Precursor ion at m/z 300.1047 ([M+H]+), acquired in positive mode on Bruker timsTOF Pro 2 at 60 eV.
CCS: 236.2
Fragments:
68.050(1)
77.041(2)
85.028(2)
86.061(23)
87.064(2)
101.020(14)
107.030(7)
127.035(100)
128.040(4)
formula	C14H15F2NO4
fragments	127.035 C7H5F2+; 107.030 C7H4F+; 86.061 C4H8NO+
groups	carboxylic acid, amide, benzene ring, morpholine, aryl fluoride
smiles	O=C(O)CC1CN(C(=O)Cc2cccc(F)c2F)CCO1
name	2-{4-[2-(2,3-difluorophenyl)acetyl]morpholin-2-yl}acetic acid
